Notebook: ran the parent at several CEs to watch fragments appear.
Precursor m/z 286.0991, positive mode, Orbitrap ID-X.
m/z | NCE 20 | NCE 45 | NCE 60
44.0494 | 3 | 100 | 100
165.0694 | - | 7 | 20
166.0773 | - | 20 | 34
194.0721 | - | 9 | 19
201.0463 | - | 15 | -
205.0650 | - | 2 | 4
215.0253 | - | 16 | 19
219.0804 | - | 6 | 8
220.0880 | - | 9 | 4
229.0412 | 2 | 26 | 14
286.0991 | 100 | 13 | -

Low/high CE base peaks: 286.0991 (C17H17ClNO+) / 44.0494 (C2H6N+).
1. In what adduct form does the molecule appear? [M+H]+
2. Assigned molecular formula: C17H16ClNO
3. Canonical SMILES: CN1CC2c3ccccc3Oc3ccc(Cl)cc3C2C1
4. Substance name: Asenapine
